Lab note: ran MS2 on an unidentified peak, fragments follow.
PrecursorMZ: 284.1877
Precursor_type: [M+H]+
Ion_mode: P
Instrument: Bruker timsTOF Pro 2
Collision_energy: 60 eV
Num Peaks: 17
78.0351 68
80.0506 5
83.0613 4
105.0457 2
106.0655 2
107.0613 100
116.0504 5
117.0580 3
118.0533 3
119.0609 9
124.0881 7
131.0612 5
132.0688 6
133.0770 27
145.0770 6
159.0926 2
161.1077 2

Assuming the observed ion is [M+H]+, M is 284.1877 - 1.0073 = 283.1804 Da.
For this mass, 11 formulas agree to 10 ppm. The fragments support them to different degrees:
C13H22FN5O -1.5 ppm, 92%
C16H21N5 +2.6 ppm, 100%
C13H25N5S -9.3 ppm, 92%
The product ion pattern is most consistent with C16H21N5 (mass error +2.6 ppm, RDBE 9).
MS2 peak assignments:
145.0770 C9H9N2+, loss of C7H13N3
133.0770 C8H9N2+, loss of C8H13N3
132.0688 C8H8N2+, loss of C8H14N3
124.0881 C6H10N3+, loss of C10H12N2
119.0609 C7H7N2+, loss of C9H15N3
107.0613 C6H7N2+, loss of C10H15N3
78.0351 C5H4N+, loss of C11H18N4
For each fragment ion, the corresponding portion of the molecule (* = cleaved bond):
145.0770 *CCN(CC*)c1ccccn1
124.0881 *Nc1cc(C)nc(C)n1
107.0613 *c1cc(C)nc(C)n1
78.0351 *c1ccccn1
Answer: 2,6-dimethyl-N-[1-(pyridin-2-yl)piperidin-4-yl]pyrimidin-4-amine; C16H21N5; Cc1cc(NC2CCN(c3ccccn3)CC2)nc(C)n1
